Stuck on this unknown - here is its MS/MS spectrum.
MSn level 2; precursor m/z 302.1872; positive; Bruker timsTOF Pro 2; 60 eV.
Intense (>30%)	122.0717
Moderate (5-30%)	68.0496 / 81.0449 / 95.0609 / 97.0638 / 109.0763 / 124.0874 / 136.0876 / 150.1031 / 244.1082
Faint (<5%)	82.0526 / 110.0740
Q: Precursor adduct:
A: [M+H]+
Q: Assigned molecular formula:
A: C17H23N3O2
Q: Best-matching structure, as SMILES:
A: CCc1ccc(OCc2nnc(C3CCC3)n2C)c(OC)c1
